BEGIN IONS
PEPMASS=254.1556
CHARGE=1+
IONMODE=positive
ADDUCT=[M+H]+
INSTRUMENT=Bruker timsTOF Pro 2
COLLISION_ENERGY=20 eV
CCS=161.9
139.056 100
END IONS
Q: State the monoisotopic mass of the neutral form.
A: 253.1478
Q: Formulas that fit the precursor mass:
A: C7H20FN7S (-0.7 ppm), C14H20FNO2 (+2.0 ppm), C11H21F2NO3 (-2.5 ppm), C7H17F2N7O (+8.1 ppm), C9H23N3O3S (+9.1 ppm); 8 CHNOPSFCl formulas within 10 ppm
Q: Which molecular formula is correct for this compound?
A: C14H20FNO2
Q: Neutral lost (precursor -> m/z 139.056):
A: C6H13NO
Q: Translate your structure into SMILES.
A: COc1ccc(CNC2CCCCC2O)cc1F
